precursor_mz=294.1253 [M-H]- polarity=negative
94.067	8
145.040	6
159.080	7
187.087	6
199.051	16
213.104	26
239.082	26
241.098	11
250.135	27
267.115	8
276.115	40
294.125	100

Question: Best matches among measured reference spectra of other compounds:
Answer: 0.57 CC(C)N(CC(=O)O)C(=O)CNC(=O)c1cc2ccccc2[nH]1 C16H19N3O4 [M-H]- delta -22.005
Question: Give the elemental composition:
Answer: C17H17N3O2
Question: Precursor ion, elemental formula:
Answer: C17H16N3O2-
Question: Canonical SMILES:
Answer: C#CCNC(=O)c1ccccc1NC(=O)c1ccc(C)n1C
Question: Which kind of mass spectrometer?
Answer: Bruker timsTOF Pro 2
Question: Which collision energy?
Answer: 20 eV
Question: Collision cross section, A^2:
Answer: 172.1
